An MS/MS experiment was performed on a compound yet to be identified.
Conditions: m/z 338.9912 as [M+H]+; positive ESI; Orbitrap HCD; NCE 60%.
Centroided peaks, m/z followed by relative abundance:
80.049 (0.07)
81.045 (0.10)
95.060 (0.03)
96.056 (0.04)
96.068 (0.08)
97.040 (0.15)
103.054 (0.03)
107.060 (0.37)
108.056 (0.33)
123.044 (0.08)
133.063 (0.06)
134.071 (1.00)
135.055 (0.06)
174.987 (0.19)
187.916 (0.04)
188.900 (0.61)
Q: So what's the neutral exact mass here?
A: 337.9837
Q: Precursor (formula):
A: C12H12BrN4OS+
Q: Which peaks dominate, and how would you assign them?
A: 188.900 C5H2BrOS+; 134.071 C7H8N3+; 108.056 C5H6N3+; 107.060 C6H7N2+; 97.040 C4H5N2O+
Q: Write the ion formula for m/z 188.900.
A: C5H2BrOS+
Q: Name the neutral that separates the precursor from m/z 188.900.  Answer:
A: C7H10N4
Q: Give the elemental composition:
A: C12H11BrN4OS
Q: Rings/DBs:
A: 9
Q: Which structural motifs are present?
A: amide; aniline nitrogen; thiophene; aryl bromide
Q: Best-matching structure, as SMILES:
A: O=C(NC1CN(c2cnccn2)C1)c1cc(Br)cs1
